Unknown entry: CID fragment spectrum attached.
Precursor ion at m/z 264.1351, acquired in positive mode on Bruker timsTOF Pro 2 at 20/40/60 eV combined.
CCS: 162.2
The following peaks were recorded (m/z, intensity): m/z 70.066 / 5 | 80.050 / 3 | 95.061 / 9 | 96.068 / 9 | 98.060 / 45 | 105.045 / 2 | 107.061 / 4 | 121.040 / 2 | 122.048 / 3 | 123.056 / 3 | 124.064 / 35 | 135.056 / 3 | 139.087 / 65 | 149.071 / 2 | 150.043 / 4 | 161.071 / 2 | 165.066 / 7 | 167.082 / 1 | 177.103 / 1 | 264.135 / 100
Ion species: [M+H]+
Write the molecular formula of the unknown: C13H17N3O3
Write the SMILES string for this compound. COc1ccc(NC(=O)C2CCCC(=O)N2)c(C)n1
Annotated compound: (2R)-N-(6-methoxy-2-methylpyridin-3-yl)-6-oxopiperidine-2-carboxamide
